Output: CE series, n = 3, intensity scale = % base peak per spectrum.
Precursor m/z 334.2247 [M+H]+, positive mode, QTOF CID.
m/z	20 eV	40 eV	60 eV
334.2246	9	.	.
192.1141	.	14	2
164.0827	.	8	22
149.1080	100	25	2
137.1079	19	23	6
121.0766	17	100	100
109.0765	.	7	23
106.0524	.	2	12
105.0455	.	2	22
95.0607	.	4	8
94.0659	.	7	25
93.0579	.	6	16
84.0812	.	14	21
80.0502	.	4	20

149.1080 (C9H13N2+) rules the low-energy spectrum, and 121.0766 (C7H9N2+) rules the high-energy one.
fragments: 192.1141 C10H14N3O+; 164.0827 C8H10N3O+; 149.1080 C9H13N2+; 137.1079 C8H13N2+; 121.0766 C7H9N2+; 109.0765 C6H9N2+; 106.0524 C6H6N2+; 105.0455 C6H5N2+
formula: C17H27N5O2
smiles: CNC(=O)C1(C)CCN(C(=O)NCc2c(C3CCC3)cnn2C)C1
